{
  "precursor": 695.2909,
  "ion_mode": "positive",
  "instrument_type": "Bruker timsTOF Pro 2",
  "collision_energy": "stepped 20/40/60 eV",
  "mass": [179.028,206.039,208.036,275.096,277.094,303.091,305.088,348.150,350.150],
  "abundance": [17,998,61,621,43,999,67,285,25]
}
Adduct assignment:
[2M+H]+
Formula:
C16H21N5O2S
Give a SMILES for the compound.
CCc1csc(-n2cc(C(=O)N3CCCC3C(=O)N(C)C)cn2)n1
